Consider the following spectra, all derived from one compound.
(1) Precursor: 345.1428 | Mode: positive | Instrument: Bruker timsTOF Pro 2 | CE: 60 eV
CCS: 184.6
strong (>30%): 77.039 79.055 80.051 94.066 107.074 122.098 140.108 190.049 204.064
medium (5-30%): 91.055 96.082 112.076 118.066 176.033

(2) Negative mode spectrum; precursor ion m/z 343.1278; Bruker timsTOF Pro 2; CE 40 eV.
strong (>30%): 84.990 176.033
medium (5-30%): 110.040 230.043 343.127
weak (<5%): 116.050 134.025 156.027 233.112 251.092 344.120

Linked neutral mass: 344.1355 from 345.1428 as [M+H]+, 344.1351 from 343.1278 as [M-H]-
Question: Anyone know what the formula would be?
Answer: C16H19F3N2O3
Question: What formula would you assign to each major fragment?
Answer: from the [M+H]+ precursor, 204.064 C9H9F3NO+; 190.049 C8H7F3NO+; 176.033 C7H5F3NO+; 140.108 C8H14NO+; 112.076 C6H10NO+
Question: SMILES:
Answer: CC(C(=O)Nc1ccc(OC(F)(F)F)cc1)N1CC(O)C2(CC2)C1
Question: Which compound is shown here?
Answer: 2-{7-hydroxy-5-azaspiro[2.4]heptan-5-yl}-N-[4-(trifluoromethoxy)phenyl]propanamide
